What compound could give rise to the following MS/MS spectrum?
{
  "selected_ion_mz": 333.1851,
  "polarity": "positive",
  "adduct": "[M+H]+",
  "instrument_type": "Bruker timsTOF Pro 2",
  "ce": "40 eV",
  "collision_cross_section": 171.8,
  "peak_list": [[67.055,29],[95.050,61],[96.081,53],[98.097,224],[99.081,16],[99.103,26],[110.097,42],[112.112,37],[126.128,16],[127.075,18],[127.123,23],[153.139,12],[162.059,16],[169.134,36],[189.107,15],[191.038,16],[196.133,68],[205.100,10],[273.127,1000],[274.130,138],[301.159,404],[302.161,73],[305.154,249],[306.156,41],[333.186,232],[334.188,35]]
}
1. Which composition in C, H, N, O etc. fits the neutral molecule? C15H28N2O4S
2. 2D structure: COC(=O)C1(CS(=O)(=O)N2CCC(CCN(C)C)C2)CCC1
